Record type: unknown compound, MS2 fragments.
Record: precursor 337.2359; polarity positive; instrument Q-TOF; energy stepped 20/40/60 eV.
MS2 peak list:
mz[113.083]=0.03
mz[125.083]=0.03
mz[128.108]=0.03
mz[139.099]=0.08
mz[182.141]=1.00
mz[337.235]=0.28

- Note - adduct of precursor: [M+H]+
- Formula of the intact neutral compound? C16H28N6O2
- Deduced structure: Cn1c(C)nnc1N1CCN(C(=O)C(C)NC(=O)C(C)(C)C)CC1
